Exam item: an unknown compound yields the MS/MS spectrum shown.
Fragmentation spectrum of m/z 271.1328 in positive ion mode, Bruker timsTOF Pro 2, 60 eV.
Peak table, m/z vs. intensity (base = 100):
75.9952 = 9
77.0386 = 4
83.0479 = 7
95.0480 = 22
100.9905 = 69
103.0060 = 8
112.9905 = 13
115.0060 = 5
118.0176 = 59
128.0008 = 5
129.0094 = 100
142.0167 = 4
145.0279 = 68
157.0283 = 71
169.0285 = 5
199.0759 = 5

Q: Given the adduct [M+H]+, what is the neutral mass? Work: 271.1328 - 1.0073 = 270.1255 Da.
Accurate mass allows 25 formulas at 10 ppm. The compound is C12H19ClN4O (+2.9 ppm, 5 rings plus double bonds).
Identify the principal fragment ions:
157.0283 C5H6ClN4+, loss of C7H14O
145.0279 C4H6ClN4+, loss of C8H14O
128.0008 C4H3ClN3+, loss of C8H17NO
115.0060 C4H4ClN2+, loss of C8H16N2O
112.9905 C4H2ClN2+, loss of C8H18N2O
95.0480 C6H7O+, loss of C6H13ClN4
83.0479 C5H7O+, loss of C7H13ClN4
Assign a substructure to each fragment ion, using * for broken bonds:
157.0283 *CNc1ncnc(N)c1Cl
145.0279 *Nc1ncnc(N)c1Cl
128.0008 *c1ncnc(N)c1Cl
115.0060 *c1ncnc(*)c1Cl
In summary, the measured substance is CCOC1CC(CCNc2ncnc(N)c2Cl)C1, of composition C12H19ClN4O.
